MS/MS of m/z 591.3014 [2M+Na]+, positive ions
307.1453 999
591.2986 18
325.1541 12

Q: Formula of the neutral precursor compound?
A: C14H24N2O2S
Q: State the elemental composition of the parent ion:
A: C28H48N4NaO4S2+
Q: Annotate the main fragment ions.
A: 307.1453 C14H24N2NaO2S+
Q: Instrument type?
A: Bruker timsTOF Pro 2
Q: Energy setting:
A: stepped 20/40/60 eV
Q: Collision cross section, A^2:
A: 249.3
